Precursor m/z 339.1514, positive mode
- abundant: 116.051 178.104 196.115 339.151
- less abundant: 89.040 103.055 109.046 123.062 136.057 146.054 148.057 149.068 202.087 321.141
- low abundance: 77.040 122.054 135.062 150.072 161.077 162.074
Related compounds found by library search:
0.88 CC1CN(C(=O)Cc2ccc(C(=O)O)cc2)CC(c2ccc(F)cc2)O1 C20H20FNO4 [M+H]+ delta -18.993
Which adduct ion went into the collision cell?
[M+H]+
Possible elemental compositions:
C14H25Cl2FN4 (+0.3 ppm), C11H21F2N6O2P (+2.8 ppm), C20H19FN2O2 (+3.2 ppm), C16H28Cl2O3 (+7.6 ppm); 51 CHNOPSFCl formulas within 10 ppm
Q: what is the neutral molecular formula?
C20H19FN2O2
Do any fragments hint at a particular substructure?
109.046 = fluorobenzyl
Functional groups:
amide; nitrile; benzene ring; morpholine; aryl fluoride
Translate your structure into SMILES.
CC1CN(C(=O)Cc2ccc(C#N)cc2)CC(c2ccc(F)cc2)O1
MS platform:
Bruker timsTOF Pro 2
Which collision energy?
20/40/60 eV combined
CCS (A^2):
190.3
